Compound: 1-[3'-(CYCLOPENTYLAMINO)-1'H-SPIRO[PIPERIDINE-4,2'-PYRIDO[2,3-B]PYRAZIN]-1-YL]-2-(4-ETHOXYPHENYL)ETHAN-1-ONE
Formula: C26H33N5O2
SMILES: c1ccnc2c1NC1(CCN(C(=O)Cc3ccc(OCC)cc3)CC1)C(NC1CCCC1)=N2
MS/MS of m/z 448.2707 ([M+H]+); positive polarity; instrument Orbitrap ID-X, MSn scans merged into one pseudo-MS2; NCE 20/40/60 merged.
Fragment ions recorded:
strong (>30%): 174.1026 [C10H12N3+] 448.2703 [C26H34N5O2+] 146.0711 [C8H8N3+]
medium (5-30%): 201.1134 [C11H13N4+] 184.0869 [C11H10N3+] 109.0633 172.0869 [C10H10N3+] 169.0634 [C10H7N3+]
